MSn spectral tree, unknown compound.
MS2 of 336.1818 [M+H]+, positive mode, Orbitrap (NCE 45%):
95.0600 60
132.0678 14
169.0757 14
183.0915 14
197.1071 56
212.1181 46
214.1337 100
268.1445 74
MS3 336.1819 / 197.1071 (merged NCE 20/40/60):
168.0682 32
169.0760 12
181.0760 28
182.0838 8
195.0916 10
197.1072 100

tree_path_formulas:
C19H22N5O+, minus C6H9N3O gives C13H13N2+
Question: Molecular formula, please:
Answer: C19H21N5O
Question: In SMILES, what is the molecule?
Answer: CC(C(=O)N1CCC(c2ccc3cccnc3n2)CC1)n1cccn1
